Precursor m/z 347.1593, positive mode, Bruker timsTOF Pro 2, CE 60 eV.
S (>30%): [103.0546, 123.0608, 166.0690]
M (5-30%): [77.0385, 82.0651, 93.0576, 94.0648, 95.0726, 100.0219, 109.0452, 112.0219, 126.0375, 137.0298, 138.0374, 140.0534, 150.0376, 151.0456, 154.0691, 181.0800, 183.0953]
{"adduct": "[M+H]+", "neutral_mass": "346.1515", "precursor_ion": "C19H24FN2OS+", "fragments": "166.0690 C9H12NS+; 123.0608 C8H8F+; 103.0546 C8H7+", "diagnostic_ions": "77.0385 = phenyl", "formula": "C19H23FN2OS", "smiles": "Cc1csc(C2CCN(C(=O)CC(C)c3ccc(F)cc3)CC2)n1", "name": "3-(4-fluorophenyl)-1-[4-(4-methyl-1,3-thiazol-2-yl)piperidin-1-yl]butan-1-one"}
